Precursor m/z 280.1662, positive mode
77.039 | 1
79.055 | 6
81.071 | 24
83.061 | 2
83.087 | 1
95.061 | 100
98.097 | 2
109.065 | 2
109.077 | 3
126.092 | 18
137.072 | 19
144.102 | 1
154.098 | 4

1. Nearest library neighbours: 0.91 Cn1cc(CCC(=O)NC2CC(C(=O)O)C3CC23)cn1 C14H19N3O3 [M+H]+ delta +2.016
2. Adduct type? [M+H]+
3. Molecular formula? C14H21N3O3
4. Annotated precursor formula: C14H22N3O3+
5. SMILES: Cn1cc(CCC(=O)NC2CCC(C(=O)O)CC2)cn1
6. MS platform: Bruker timsTOF Pro 2
7. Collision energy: 40 eV
8. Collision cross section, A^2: 178.4
